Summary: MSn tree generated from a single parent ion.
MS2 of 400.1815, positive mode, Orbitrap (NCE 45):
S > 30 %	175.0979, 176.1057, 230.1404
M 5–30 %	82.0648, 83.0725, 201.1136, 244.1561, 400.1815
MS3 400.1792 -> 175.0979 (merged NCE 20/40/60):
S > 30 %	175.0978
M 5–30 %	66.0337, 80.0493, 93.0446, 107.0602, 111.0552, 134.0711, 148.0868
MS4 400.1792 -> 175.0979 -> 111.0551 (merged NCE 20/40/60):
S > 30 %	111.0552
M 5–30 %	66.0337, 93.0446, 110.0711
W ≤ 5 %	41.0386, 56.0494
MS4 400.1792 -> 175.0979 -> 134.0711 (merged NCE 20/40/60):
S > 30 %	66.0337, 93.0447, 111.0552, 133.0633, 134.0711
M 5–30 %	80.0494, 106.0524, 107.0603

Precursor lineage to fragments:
C20H26N5O2S+ -(C11H15NO2S)-> C9H11N4+ -(C2H3N)-> C7H8N3+
{"adduct": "[M+H]+", "formula": "C20H25N5O2S", "smiles": "Cc1cc(N2CCC(N(C)S(=O)(=O)Cc3ccccc3)C2)n2nc(C)cc2n1", "name": "N-(1-{2,5-dimethylpyrazolo[1,5-a]pyrimidin-7-yl}pyrrolidin-3-yl)-N-methyl-1-phenylmethanesulfonamide"}
